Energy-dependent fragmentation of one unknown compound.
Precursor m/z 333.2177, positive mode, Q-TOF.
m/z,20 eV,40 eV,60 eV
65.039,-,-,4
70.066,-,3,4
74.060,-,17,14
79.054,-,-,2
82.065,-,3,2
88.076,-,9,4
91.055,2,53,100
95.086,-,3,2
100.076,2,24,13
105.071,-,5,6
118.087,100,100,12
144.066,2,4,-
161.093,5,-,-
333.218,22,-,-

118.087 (C5H12NO2+) rules the low-energy spectrum, and 91.055 (C7H7+) rules the high-energy one.
- What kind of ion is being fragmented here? [M+H]+
- Peak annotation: 118.087 C5H12NO2+, 100.076 C5H10NO+, 91.055 C7H7+, 74.060 C3H8NO+
- Write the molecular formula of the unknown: C19H28N2O3
- Compound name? N-(1-cyclopentyl-2-phenylethyl)-2-(hydroxymethyl)morpholine-4-carboxamide
- 2D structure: O=C(NC(Cc1ccccc1)C1CCCC1)N1CCOC(CO)C1
